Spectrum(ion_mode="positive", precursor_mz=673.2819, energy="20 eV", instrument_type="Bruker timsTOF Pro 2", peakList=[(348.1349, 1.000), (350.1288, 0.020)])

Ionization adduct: [2M+Na]+. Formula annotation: C15H23N3O3S. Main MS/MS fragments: 348.1349 C15H23N3NaO3S+.
